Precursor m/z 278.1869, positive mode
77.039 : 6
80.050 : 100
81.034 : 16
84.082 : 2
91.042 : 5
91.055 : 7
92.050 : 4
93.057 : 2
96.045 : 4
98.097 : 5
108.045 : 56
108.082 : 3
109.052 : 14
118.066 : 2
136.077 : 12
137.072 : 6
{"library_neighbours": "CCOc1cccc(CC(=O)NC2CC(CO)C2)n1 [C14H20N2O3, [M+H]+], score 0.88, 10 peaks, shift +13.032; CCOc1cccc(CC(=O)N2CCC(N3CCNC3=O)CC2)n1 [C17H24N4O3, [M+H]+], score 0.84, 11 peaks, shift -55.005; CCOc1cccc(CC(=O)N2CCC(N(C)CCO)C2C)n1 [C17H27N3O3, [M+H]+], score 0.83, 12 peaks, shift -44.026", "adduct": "[M+H]+", "candidate_formulas": "C12H24FN3O3 (-2.0 ppm), C15H23N3O2 (+2.2 ppm), C8H20FN9O (+7.7 ppm); 7 CHNOPSFCl formulas within 10 ppm", "formula": "C15H23N3O2", "rdbe": "6", "smiles": "CCOc1cccc(CN2CCCNC(=O)C2CC)n1", "instrument": "Bruker timsTOF Pro 2", "collision_energy": "60 eV", "ccs": "163.7"}
